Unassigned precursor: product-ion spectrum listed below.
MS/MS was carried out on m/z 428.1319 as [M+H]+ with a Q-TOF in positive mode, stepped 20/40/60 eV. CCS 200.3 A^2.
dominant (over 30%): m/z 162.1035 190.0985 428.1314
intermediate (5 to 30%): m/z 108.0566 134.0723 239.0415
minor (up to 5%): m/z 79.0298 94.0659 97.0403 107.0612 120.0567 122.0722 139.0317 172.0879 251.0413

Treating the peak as [M+H]+ leaves a neutral of 428.1319 - 1.0073 = 427.1246 Da.
Formula: C21H22ClN5OS, +3.0 ppm, RDBE 13 (one of 209 candidates at 10 ppm).
Subformula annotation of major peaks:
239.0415 C11H12ClN2S+, loss of C10H11N3O
139.0317 C6H7N2S+, loss of C15H16ClN3O
Here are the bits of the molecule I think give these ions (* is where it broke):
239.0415 *Nc1ncc(Cc2ccc(C)c(Cl)c2)s1
Formula C21H22ClN5OS - structure Cc1ccc(Cc2cnc(NC(=O)C3CCCN(c4cnccn4)C3)s2)cc1Cl.
